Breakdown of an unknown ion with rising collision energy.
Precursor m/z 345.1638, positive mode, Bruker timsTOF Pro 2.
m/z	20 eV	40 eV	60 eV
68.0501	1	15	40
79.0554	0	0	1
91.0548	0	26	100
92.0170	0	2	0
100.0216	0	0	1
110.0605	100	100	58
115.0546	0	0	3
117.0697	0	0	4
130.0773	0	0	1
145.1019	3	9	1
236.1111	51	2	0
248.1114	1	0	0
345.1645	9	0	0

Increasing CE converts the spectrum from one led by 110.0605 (C6H8NO+) to one led by 91.0548 (C7H7+).
Q: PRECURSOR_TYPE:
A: [M+H]+
Q: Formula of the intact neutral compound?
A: C19H24N2O2S
Q: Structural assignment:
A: c1ccccc1C1(CNC(=O)CSCc2c(C)noc2C)CCC1
Q: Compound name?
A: 2-{[(3,5-dimethyl-1,2-oxazol-4-yl)methyl]sulfanyl}-N-[(1-phenylcyclobutyl)methyl]acetamide
